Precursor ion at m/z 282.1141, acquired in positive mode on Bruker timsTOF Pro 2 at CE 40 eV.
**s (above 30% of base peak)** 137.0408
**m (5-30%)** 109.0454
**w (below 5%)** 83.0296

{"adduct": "[M+H]+", "formula": "C14H16FNO4", "fragments": "137.0408 C8H6FO+; 109.0454 C7H6F+", "groups": "carboxylic acid, amide, benzene ring, morpholine, aryl fluoride", "smiles": "Cc1ccc(F)c(C(=O)N2CCOC(C)(C(=O)O)C2)c1"}
